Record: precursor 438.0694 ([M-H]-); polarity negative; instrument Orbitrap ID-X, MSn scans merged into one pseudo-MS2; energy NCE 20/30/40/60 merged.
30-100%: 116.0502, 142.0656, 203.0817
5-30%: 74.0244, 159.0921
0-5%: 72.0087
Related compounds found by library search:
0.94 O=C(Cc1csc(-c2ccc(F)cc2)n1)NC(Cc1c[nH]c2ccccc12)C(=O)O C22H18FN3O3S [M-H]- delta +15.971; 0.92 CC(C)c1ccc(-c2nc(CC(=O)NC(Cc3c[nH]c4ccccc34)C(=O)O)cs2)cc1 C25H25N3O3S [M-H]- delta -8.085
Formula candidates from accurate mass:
C22H18ClN3O3S (+2.1 ppm), C11H16F2N9O4PS (+3.4 ppm), C23H11ClFN7 (+4.2 ppm); 146 CHNOPSFCl formulas within 5 ppm
Elemental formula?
C22H18ClN3O3S
Major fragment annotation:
203.0817 C11H11N2O2-; 159.0921 C10H11N2-; 116.0502 C8H6N-; 74.0244 C2H4NO2-
